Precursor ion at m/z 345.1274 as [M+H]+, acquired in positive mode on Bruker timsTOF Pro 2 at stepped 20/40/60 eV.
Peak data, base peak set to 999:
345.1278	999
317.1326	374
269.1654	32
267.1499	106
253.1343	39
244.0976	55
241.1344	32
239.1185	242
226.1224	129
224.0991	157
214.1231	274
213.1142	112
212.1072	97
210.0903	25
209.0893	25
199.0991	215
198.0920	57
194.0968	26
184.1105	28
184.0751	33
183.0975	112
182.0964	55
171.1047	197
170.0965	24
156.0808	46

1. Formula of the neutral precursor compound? C18H20N2O3S
2. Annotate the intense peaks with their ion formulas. 317.1326 C17H21N2O2S+; 239.1185 C15H15N2O+; 199.0991 C13H13NO+
3. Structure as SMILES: COc1ccc2nc(C3CC3)cc(C(=O)N3CC[S+]([O-])CC3)c2c1
